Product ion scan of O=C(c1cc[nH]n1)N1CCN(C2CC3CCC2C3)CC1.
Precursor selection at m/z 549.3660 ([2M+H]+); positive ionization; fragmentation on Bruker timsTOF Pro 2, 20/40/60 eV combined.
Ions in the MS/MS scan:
95.0854 [36] "C7H11+", 138.0659 [120] "C6H8N3O+", 138.1262 [60] "C9H16N+", 164.0797 [65], 166.0965 [28] "C8H12N3O+", 181.1111 [28], 182.1090 [54], 275.1845 [999] "C15H23N4O+"
